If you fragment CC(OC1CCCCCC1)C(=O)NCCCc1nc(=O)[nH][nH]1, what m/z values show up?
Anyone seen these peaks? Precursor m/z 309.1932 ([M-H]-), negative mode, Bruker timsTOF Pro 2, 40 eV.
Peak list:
(70.0301, 4%) (C3H4NO-)
(88.0407, 23%) (C3H6NO2-)
(111.0816, 15%) (C7H11O-)
(113.0970, 6%) (C7H13O-)
(124.0521, 21%) (C5H6N3O-)
(137.0716, 7%)
(141.0784, 100%) (C5H9N4O-)
(155.0818, 4%)
(157.0986, 2%)
(195.0877, 3%) (C8H11N4O2-)
(213.0993, 3%) (C8H13N4O3-)
(309.1945, 31%) (C15H25N4O3-)
Ion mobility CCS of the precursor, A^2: 175.8
